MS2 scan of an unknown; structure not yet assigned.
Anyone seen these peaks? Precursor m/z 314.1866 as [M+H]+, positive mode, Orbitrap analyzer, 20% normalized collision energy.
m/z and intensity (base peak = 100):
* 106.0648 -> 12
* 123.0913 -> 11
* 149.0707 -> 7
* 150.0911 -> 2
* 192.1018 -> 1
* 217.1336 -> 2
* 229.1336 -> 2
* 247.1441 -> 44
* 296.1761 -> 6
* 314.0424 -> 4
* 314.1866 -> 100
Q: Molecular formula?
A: C18H23N3O2
Q: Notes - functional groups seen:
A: amide; pyridine
Q: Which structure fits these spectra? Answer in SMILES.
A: c1cccc(CCNC(=O)CC2(n3cccc3)CCOCC2)n1
Q: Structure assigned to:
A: EiM08-39196
